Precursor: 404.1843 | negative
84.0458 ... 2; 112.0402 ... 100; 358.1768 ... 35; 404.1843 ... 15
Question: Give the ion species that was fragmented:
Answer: [M+HCOO]-
Question: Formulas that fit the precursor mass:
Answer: C12H22F5N7 (+1.1 ppm), C19H31ClFNS (+3.1 ppm), C19H26ClN5 (-4.4 ppm), C19H25N3O4 (+4.4 ppm); 50 CHNOPSFCl formulas within 10 ppm
Question: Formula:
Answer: C19H25N3O4
Question: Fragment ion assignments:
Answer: 358.1768 C19H24N3O4-, 112.0402 C5H6NO2-
Question: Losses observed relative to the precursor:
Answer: CH2O2 (formic acid from the adduct) to 358.1768
Question: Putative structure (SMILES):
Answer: CNC(=O)C1CC(=O)N(C2CN(C(=O)COc3cc(C)cc(C)c3)C2)C1
Question: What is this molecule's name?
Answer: 1-{1-[2-(3,5-dimethylphenoxy)acetyl]azetidin-3-yl}-N-methyl-5-oxopyrrolidine-3-carboxamide
Question: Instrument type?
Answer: Bruker timsTOF Pro 2
Question: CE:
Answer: 20 eV
Question: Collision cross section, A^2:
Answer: 199.9
